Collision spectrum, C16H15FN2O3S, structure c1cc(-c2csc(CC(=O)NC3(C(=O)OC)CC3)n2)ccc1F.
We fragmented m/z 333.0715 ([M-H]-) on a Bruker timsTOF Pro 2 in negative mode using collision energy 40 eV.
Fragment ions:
Mass;abundance;assignment
65.9986;7;C3NO-
66.0010;5;
83.9927;6;
120.0280;3;
149.0348;100;
149.0398;20;
160.0540;2;
191.0209;10;C10H6FNS-
192.0293;19;C10H7FNS-
218.0092;6;C11H5FNOS-
218.0121;8;
225.0619;2;
301.0442;46;C15H10FN2O2S-
